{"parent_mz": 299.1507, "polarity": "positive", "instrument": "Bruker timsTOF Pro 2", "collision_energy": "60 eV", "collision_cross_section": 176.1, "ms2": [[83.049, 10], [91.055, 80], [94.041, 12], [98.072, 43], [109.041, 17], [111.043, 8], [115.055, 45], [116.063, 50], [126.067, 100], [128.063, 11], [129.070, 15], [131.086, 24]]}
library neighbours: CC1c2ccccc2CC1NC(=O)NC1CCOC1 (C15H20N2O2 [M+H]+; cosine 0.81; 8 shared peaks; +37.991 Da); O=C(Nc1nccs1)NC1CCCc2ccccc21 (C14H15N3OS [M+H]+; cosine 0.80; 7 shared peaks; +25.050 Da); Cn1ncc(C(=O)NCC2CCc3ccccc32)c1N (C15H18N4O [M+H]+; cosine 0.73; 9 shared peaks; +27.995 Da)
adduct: [M+H]+
candidate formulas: C16H18N4O2 (+1.5 ppm), C11H19ClN8 (+4.4 ppm), C15H23ClN2O2 (-4.6 ppm), C15H22O6 (+6.0 ppm); 28 CHNOPSFCl formulas within 10 ppm
formula: C16H18N4O2
diagnostic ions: 91.055 = benzyl/tropylium
smiles: Cn1ccnc(NC(=O)NCc2ccc(C3CC3)cc2)c1=O
